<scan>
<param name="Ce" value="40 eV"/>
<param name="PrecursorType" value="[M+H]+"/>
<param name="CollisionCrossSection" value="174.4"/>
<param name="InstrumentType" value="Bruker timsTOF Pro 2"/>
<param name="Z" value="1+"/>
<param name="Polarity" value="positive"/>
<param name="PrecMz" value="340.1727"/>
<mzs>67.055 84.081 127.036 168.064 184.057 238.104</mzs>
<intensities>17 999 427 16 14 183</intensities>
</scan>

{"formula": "C18H23F2NO3", "name": "2-(3,4-difluorophenyl)-1-{4-[(oxolan-3-yl)methoxy]piperidin-1-yl}ethan-1-one", "smiles": "O=C(Cc1ccc(F)c(F)c1)N1CCC(OCC2CCOC2)CC1"}
